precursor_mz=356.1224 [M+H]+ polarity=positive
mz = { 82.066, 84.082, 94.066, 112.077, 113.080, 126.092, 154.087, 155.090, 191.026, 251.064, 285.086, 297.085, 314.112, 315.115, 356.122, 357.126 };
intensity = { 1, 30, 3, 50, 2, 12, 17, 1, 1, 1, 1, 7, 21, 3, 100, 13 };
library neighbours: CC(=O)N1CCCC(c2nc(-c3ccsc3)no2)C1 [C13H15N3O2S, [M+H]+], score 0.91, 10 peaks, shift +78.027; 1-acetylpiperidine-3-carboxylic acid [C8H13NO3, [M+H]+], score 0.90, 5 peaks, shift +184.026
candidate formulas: C11H14FN9O4 (-0.4 ppm), C16H16F3N3O3 (+2.1 ppm), C8H21ClF3N7OS (-5.0 ppm); 86 CHNOPSFCl formulas within 10 ppm
formula: C16H16F3N3O3
fragments: 314.112 C14H15F3N3O2+, 112.077 C6H10NO+, 84.082 C5H10N+
diagnostic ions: 84.082 = tetrahydropyridinium (piperidine type)
name: 1-(3-{3-[2-(trifluoromethoxy)phenyl]-1,2,4-oxadiazol-5-yl}piperidin-1-yl)ethan-1-one
smiles: c1(OC(F)(F)F)ccccc1-c1noc(C2CCCN(C(C)=O)C2)n1
instrument: Bruker timsTOF Pro 2
collision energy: stepped 20/40/60 eV
ccs: 169.4
